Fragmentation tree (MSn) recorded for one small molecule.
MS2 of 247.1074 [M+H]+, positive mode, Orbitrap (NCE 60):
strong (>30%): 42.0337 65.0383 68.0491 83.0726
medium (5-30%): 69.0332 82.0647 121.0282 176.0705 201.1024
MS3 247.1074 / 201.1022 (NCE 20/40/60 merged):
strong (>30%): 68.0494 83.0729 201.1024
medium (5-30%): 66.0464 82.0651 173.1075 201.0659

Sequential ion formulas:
C13H15N2O3+, minus CH2O2 gives C12H13N2O+
- Formula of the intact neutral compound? C13H14N2O3
- Connectivity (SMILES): COc1ccc(C(=O)O)cc1-n1nc(C)cc1C
- Library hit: 3-(3,5-dimethyl-1H-pyrazol-1-yl)-4-methoxybenzoic acid
